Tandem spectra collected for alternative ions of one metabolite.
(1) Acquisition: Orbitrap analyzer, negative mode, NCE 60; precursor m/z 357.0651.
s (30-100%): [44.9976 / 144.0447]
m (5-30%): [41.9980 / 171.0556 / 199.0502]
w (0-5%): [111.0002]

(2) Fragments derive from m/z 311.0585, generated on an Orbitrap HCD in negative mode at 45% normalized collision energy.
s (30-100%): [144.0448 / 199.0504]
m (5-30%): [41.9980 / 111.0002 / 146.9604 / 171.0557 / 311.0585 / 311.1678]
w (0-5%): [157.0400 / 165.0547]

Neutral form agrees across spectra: 312.0669 from 357.0651 as [M+HCOO]-; 312.0658 from 311.0585 as [M-H]-.
FORMULA	C17H13ClN2O2
FRAGMENTS	from the [M+HCOO]- precursor, 171.0556 C10H7N2O-, 41.9980 CNO-
SMILES	c1c(Cl)cccc1C(=O)NCc1cncc(-c2ccco2)c1
